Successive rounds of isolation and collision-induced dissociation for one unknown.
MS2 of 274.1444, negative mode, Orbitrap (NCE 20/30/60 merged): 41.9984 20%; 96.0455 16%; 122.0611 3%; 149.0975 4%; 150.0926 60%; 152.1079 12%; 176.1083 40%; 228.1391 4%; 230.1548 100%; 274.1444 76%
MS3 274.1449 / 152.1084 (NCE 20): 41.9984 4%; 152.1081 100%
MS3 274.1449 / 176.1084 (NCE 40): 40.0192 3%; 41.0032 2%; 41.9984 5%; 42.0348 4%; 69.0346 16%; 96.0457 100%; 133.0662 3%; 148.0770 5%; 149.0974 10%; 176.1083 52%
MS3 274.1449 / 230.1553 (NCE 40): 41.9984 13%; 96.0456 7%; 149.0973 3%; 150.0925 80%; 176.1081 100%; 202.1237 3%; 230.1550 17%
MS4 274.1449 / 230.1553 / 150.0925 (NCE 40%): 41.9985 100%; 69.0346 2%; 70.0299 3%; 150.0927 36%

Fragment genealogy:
C16H20NO3-, minus C7H6O2 gives C9H14NO-
C16H20NO3-, minus C5H6O2 gives C11H14NO-
C16H20NO3-, minus CO2 gives C15H20NO-, minus C6H8 gives C9H12NO-
Question: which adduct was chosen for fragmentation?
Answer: [M-H]-
Question: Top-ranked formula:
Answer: C16H21NO3
Question: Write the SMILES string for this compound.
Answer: O=C(O)C1CC=CC(NC(=O)C2CC3C=CC2CC3)C1
